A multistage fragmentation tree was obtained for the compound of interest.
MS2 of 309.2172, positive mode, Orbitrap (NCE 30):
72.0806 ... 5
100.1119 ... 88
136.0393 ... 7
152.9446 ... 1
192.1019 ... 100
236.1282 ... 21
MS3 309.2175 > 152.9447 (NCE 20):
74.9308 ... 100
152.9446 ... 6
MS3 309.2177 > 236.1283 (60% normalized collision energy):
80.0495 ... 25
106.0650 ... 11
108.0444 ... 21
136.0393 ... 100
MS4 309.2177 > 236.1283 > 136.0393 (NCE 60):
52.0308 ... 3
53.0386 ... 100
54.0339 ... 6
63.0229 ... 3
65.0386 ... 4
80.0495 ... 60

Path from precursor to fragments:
C17H29N2O3+ -(C4H11N)-> C13H18NO3+ -(C6H12O)-> C7H6NO2+
Fragmented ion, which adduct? [M+H]+
Top-ranked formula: C17H28N2O3
Chemical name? Oxybuprocaine
Give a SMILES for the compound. CCCCOc1cc(C(=O)OCCN(CC)CC)ccc1N
